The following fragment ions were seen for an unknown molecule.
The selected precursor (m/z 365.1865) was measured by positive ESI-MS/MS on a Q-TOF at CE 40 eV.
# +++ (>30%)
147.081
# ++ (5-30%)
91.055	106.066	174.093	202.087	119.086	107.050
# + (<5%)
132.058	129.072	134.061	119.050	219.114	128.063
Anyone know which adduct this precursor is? [M+H]+
What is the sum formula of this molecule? C22H24N2O3
Name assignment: N-(4-{[(2,3,4,5-tetrahydro-1-benzoxepin-5-yl)carbamoyl]methyl}phenyl)cyclopropanecarboxamide
In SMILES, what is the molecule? O=C(Cc1ccc(NC(=O)C2CC2)cc1)NC1CCCOc2ccccc21
